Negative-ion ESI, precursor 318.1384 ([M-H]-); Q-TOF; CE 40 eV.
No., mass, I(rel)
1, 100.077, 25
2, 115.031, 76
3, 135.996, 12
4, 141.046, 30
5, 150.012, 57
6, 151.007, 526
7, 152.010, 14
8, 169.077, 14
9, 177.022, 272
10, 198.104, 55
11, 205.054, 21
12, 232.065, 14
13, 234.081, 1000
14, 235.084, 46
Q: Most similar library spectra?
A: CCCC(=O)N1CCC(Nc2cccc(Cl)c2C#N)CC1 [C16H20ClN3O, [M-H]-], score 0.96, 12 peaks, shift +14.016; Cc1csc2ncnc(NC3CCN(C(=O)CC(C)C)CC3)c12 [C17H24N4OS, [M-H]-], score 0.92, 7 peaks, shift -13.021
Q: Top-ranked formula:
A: C17H22ClN3O
Q: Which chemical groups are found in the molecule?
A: amide; aniline nitrogen; nitrile; benzene ring; piperidine; aryl chloride
Q: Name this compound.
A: 2-chloro-4-{[1-(3-methylbutanoyl)piperidin-4-yl]amino}benzonitrile
Q: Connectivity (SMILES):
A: CC(C)CC(=O)N1CCC(Nc2ccc(C#N)c(Cl)c2)CC1
